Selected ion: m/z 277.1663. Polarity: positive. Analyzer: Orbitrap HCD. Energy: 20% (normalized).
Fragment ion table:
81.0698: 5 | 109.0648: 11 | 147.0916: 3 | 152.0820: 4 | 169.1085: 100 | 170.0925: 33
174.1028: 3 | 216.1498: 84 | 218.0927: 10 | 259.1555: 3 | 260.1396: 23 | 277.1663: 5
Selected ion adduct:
[M+H]+
Formulas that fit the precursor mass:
C14H20N4O2 (+1.4 ppm), C11H21FN4O3 (-2.7 ppm), C14H28OS2 (+3.1 ppm), C9H21ClN8 (+4.5 ppm), C12H25N2O3P (-4.5 ppm)
What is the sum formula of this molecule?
C14H20N4O2
Determine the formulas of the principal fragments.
260.1396 C14H18N3O2+; 218.0927 C11H12N3O2+; 216.1498 C13H18N3+; 169.1085 C7H13N4O+; 109.0648 C7H9O+
Key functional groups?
amide; pyrazole; alkyne
Putative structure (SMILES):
CC#CCCCC(=O)Nc1c(C(N)=O)n[nH]c1C(C)C
